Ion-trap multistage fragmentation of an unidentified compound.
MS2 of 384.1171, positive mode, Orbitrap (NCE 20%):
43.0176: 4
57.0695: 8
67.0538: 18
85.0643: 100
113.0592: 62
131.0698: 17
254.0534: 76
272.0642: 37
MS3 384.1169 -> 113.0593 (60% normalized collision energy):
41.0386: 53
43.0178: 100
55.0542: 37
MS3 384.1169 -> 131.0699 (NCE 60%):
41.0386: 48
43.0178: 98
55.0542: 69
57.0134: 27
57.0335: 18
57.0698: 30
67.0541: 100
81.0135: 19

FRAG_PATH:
C17H17F3N3O4+ -(C11H8F3N3O2)-> C6H9O2+
ADDUCT	[M+H]+
FORMULA	C17H16F3N3O4
SMILES	O=C(O)c1cnn(-c2cccc(NC(=O)C3CCCOC3)c2)c1C(F)(F)F
